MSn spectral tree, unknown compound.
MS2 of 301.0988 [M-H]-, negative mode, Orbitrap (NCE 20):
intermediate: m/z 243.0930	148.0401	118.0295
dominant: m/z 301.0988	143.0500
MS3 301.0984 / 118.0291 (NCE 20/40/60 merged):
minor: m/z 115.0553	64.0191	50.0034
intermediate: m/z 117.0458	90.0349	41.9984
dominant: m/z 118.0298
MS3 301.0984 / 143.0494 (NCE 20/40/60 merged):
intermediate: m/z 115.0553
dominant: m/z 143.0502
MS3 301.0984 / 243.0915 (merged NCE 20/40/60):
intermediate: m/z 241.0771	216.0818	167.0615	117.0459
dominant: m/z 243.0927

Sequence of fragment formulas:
C19H13N2O2-, minus C12H9NO gives C7H4NO-
C19H13N2O2-, minus C9H6N2O gives C10H7O-
C19H13N2O2-, minus C2H2O2 gives C17H11N2-
FORMULA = C19H14N2O2
SMILES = N#Cc1ccccc1NC(=O)COc1ccc2ccccc2c1
NAME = N-(2-cyanophenyl)-2-(2-naphthyloxy)acetamide
